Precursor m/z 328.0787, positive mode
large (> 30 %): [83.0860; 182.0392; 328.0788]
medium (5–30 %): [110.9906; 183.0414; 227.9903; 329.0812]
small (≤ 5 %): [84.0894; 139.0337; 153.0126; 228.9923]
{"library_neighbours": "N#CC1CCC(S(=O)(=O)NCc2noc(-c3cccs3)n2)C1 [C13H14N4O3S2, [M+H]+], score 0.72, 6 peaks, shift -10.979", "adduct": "[M+H]+", "candidate_formulas": "C13H17N3O3S2 (+0.9 ppm), C11H19FNO5PS (+2.6 ppm), C12H13N3O8 (+3.5 ppm), C10H16ClF2N5OS (-5.5 ppm), C17H13NO6 (-8.8 ppm); 74 CHNOPSFCl formulas within 10 ppm", "formula": "C13H17N3O3S2", "rdbe": "7", "name": "1-(1-methylcyclobutyl)-N-{[5-(thiophen-2-yl)-1,2,4-oxadiazol-3-yl]methyl}methanesulfonamide", "smiles": "o1nc(CNS(=O)(=O)CC2(C)CCC2)nc1-c1cccs1", "instrument": "Bruker timsTOF Pro 2", "collision_energy": "20 eV", "ccs": "173.8"}
